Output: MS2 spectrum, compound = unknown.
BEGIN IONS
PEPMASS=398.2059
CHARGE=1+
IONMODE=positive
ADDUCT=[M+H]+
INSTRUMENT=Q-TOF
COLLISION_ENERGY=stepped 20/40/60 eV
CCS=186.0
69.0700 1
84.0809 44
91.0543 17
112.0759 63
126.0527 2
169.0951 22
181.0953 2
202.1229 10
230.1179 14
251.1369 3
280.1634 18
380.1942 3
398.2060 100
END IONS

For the [M+H]+ case the neutral comes to 398.2059 - 1.0073 = 397.1986 Da.
Filtering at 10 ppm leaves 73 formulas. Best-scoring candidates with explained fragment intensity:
C15H24FN9O3 0.0 ppm, 100%
C20H26F3N3O2 +2.3 ppm, 100%
C18H23N9O2 +2.9 ppm, 100%
While C20H26F3N3O2 and C18H23N9O2 explain an equal share of the peaks, the assignment goes to C20H26F3N3O2 (+2.3 ppm, RDBE 8).
Going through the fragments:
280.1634 C12H21F3N3O+, loss of C8H6O
230.1179 C14H16NO2+, loss of C6H11F3N2
202.1229 C13H16NO+, loss of C7H11F3N2O
169.0951 C6H12F3N2+, loss of C14H15NO2
112.0759 C6H10NO+, loss of C14H17F3N2O
91.0543 C7H7+, loss of C13H20F3N3O2; benzyl/tropylium
84.0809 C5H10N+, loss of C15H17F3N2O2; tetrahydropyridinium (piperidine type)
For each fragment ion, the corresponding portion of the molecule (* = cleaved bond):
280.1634 *N1CCCC(C(=O)N2CCN(CC(F)(F)F)CC2)C1
230.1179 *C(=O)C1CCCN(C(=O)Cc2ccccc2)C1
202.1229 *C1CCCN(C(=O)Cc2ccccc2)C1
169.0951 *N1CCN(CC(F)(F)F)CC1
Formula C20H26F3N3O2 - structure O=C(Cc1ccccc1)N1CCCC(C(=O)N2CCN(CC(F)(F)F)CC2)C1.
